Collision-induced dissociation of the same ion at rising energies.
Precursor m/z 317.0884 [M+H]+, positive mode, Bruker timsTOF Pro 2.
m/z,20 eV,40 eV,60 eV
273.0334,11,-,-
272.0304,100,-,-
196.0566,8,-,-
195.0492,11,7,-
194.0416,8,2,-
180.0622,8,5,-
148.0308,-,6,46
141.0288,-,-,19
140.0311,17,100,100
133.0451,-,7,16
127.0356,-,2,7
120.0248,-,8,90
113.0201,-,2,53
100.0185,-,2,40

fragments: 272.0304 C10H8F2N3O2S+; 113.0201 C6H3F2+
formula: C12H14F2N4O2S
smiles: CN(C)S(=O)(=O)CCc1cn(-c2c(F)cccc2F)nn1
